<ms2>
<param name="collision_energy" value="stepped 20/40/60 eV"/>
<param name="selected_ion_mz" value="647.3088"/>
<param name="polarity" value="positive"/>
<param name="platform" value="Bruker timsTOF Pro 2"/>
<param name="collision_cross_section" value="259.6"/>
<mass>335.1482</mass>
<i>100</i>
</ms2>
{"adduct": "[2M+Na]+", "formula": "C17H20N4O2", "fragments": "335.1482 C17H20N4NaO2+"}
